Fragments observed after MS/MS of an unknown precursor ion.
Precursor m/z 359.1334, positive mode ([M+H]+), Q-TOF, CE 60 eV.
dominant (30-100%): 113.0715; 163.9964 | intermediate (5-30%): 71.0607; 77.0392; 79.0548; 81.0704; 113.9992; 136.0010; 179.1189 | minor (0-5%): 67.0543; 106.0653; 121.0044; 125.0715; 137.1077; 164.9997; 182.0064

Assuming [M+H]+, what neutral mass results? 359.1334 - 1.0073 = 358.1261 Da.
Filtering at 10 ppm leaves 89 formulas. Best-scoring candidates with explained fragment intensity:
C10H15FN10O4 -0.1 ppm, 100%
C12H18F4N4O4 -0.8 ppm, 100%
C16H21F2N2O3P +0.9 ppm, 100%
C15H17F3N4O3 +2.4 ppm, 100%
Tie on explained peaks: C15H17F3N4O3 vs C10H15FN10O4. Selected C15H17F3N4O3 at +2.4 ppm, RDBE 8.
Interpretation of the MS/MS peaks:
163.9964 C5HF3NO2+, loss of C10H17N3O
136.0010 C4HF3NO+, loss of C11H17N3O2
125.0715 C6H9N2O+, loss of C9H9F3N2O2
113.0715 C5H9N2O+, loss of C10H9F3N2O2
81.0704 C6H9+, loss of C9H9F3N4O3
71.0607 C3H7N2+, loss of C12H11F3N2O3
67.0543 C5H7+, loss of C10H11F3N4O3
Substructure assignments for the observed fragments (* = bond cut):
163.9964 *C(=O)c1ncoc1C(F)(F)F
136.0010 *c1ncoc1C(F)(F)F
125.0715 *C(*)Cc1nnc(CC)o1
113.0715 *Cc1nnc(CC)o1
Final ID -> CCc1nnc(CC2CCC(NC(=O)c3ncoc3C(F)(F)F)C2)o1 | C15H17F3N4O3
